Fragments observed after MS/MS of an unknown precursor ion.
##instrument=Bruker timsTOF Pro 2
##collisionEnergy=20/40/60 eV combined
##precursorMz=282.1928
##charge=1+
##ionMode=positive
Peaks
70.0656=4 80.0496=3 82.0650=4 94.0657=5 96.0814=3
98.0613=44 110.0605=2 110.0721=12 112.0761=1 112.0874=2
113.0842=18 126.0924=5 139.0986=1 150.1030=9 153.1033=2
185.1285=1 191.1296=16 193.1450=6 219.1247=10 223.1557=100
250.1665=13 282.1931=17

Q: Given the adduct [M+H]+, what is the neutral mass? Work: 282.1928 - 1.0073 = 281.1855 Da.
10 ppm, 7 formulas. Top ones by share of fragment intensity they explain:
C13H23N5O2 +1.2 ppm, 96%
C10H24FN5O3 -2.8 ppm, 60%
C11H28N3O3P -4.6 ppm, 65%
Fragment-based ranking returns C13H23N5O2; error = +1.2 ppm, RDBE = 5.
Top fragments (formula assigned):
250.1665 C12H20N5O+, loss of methanol (CH4O)
223.1557 C11H19N4O+, loss of C2H5NO
219.1247 C11H15N4O+, loss of C2H9NO
193.1450 C10H17N4+, loss of C3H7NO2
191.1296 C10H15N4+, loss of C3H9NO2
150.1030 C8H12N3+, loss of C5H12N2O2
110.0721 C5H8N3+, loss of C8H16N2O2
98.0613 C5H8NO+, loss of C8H16N4O
94.0657 C6H8N+, loss of C7H16N4O2
Fragmentation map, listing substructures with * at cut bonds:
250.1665 *CC1(C(=O)NC)CCCN1Cc1n[nH]c(CC)n1
223.1557 *C1(COC)CCCN1Cc1n[nH]c(CC)n1
219.1247 *CC1(C(*)=O)CCCN1Cc1n[nH]c(CC)n1
193.1450 *CC1(*)CCCN1Cc1n[nH]c(CC)n1
We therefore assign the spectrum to C1CN(Cc2n[nH]c(CC)n2)C(COC)(C(=O)NC)C1, a compound of formula C13H23N5O2.
